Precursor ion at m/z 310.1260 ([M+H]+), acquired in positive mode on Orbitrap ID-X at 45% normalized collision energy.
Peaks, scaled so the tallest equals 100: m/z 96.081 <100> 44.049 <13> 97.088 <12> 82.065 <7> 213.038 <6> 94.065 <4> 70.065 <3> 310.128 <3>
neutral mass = 309.1187
precursor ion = C19H20NOS+
fragments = 97.088 C6H11N+, 96.081 C6H10N+, 44.049 C2H6N+
formula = C19H19NOS
rdbe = 11
class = Cycloheptathiophenes
groups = ketone, tertiary amine, benzene ring, thiophene
smiles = CN1CCC(=C2c3ccccc3CC(=O)c3sccc32)CC1
name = ketotifen
